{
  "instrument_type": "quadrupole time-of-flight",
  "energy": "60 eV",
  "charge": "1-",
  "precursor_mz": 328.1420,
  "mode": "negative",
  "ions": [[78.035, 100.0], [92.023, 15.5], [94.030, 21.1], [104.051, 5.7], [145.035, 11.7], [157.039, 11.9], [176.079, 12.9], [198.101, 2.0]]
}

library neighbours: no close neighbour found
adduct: [M-H]-
candidate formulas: C16H19N5O3 (+1.5 ppm), C11H19F4N5O2 (+5.4 ppm), C15H23NO7 (+5.5 ppm); 40 CHNOPSFCl formulas within 10 ppm
formula: C16H19N5O3
rdbe: 10
smiles: COc1ncccc1C(=O)NC1CCC(=O)NC1c1ccnn1C
name: 2-methoxy-N-[(2R,3R)-2-(1-methyl-1H-pyrazol-5-yl)-6-oxopiperidin-3-yl]pyridine-3-carboxamide
